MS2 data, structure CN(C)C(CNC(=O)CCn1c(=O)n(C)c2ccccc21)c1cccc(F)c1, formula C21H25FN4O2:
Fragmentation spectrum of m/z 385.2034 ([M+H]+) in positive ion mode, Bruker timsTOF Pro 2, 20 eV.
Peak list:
Dominant, over 30%: 385.2039 [C21H26FN4O2+]; 340.1462 [C19H19FN3O2+]; 192.0823 [C11H11FNO+]
Intermediate, 5 to 30%: 203.0823 [C11H11N2O2+]
Minor, up to 5%: 161.0711 [C9H9N2O+]
Collision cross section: 187.1
